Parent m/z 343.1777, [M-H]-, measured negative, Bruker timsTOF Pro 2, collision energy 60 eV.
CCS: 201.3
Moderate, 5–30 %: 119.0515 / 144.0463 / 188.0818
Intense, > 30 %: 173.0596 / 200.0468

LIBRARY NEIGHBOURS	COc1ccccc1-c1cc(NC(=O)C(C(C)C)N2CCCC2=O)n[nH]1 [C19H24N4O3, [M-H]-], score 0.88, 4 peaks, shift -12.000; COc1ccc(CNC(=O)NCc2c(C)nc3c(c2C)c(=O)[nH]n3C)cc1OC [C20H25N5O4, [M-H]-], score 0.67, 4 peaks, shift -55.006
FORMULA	C18H24N4O3
FRAGMENTS	200.0468 C10H6N3O2-, 188.0818 C10H10N3O-, 144.0463 C9H6NO-
SMILES	COc1ccccc1-c1cc(NC(=O)CNC(=O)CC(C)(C)C)[nH]n1
